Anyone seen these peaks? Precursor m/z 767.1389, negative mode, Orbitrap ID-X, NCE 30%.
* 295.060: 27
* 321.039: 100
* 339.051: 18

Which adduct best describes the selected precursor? [M+Cl]-
Molecular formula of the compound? C37H32O16
Best-matching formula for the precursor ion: C37H32ClO16-
State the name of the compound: 9'-Methyl lithospermate B
Proposed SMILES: COC(=O)C(Cc1ccc(O)c(O)c1)OC(=O)C=Cc1ccc(O)c2c1C(C(=O)OC(Cc1ccc(O)c(O)c1)C(=O)O)C(c1ccc(O)c(O)c1)O2
